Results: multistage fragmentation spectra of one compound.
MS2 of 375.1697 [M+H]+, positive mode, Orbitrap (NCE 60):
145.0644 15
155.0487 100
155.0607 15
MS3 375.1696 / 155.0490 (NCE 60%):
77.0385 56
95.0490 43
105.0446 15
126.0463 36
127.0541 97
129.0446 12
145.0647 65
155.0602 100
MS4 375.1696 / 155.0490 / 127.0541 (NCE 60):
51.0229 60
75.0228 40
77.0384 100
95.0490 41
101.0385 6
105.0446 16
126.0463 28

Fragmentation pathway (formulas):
C23H23N2O3+, minus C12H16N2O2 gives C11H7O+, minus CO gives C10H7+
Chemical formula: C23H22N2O3
Structure, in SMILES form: COc1cc(NC(=O)c2cccc3ccccc23)ccc1N1CCCCC1=O
